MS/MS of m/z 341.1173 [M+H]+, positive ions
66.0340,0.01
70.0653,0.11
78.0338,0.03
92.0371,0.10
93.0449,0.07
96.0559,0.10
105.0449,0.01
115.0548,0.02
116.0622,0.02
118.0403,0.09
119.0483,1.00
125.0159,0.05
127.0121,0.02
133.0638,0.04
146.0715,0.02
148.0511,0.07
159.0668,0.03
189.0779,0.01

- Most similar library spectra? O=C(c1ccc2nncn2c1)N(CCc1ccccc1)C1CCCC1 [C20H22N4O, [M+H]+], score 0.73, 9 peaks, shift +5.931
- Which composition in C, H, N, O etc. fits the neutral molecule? C18H17ClN4O
- Can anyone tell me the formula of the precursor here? C18H18ClN4O+
- Annotated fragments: 148.0511 C7H6N3O+, 125.0159 C7H6Cl+, 118.0403 C6H4N3+, 78.0338 C5H4N+, 70.0653 C4H8N+
- Please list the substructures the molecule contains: amide, benzene ring, pyridine, pyrrolidine, aryl chloride
- Structure, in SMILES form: O=C(c1ccc2nncn2c1)N1CCCC1Cc1ccccc1Cl
- MS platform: Bruker timsTOF Pro 2
- CE: 60 eV
- CCS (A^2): 172.7
